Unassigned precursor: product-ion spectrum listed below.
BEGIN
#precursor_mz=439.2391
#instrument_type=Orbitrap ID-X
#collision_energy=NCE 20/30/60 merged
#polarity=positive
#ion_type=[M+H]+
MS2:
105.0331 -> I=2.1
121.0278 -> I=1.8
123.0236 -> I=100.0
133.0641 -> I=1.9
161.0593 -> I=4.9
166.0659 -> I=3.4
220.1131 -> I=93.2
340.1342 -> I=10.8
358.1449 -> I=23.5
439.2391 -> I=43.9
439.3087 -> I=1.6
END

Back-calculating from [M+H]+, 439.2391 - 1.0073 yields a neutral mass of 438.2318 Da.
Elemental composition C26H31FN2O3 (-0.1 ppm, RDBE 12), picked from 54 formulas within 5 ppm.
Fragments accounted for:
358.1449 C23H20NO3+, loss of C3H12FN
340.1342 C20H19FNO3+, loss of C6H13N
220.1131 C13H15FNO+, loss of C13H17NO2
161.0593 C10H9O2+, loss of C16H23FN2O
123.0236 C7H4FO+, loss of C19H28N2O2
The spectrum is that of 1-(2-FLUOROBENZOYL)-3-{[4-(4-METHYLPIPERIDINE-1-CARBONYL)PHENOXY]METHYL}PIPERIDINE, C26H31FN2O3, SMILES CC1CCN(C(=O)c2ccc(OCC3CCCN(C(=O)c4ccccc4F)C3)cc2)CC1.
Mirror-image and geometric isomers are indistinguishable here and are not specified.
